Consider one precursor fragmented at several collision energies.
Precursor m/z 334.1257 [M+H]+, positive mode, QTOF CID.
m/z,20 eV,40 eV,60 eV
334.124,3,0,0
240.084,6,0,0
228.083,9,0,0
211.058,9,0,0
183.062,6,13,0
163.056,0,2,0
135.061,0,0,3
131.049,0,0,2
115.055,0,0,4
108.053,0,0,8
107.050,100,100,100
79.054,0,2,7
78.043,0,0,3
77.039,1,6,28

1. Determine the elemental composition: C18H17F2NO3
2. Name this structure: rac-(2R,3R)-2-(difluoromethyl)-N-[(4-hydroxyphenyl)methyl]-3,4-dihydro-2H-1-benzopyran-3-carboxamide
3. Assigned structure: O=C(NCc1ccc(O)cc1)C1Cc2ccccc2OC1C(F)F
